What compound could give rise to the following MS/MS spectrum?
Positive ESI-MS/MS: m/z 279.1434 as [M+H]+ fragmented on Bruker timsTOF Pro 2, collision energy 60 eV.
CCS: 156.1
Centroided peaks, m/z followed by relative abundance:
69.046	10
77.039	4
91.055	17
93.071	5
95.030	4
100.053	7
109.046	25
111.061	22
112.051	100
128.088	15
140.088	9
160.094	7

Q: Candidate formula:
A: C11H17F3N4O
Q: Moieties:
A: tertiary amine; pyrrolidine; trifluoromethyl
Q: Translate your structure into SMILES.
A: Cn1nc(CN2CCC(C(F)(F)F)C2(C)C)[nH]c1=O
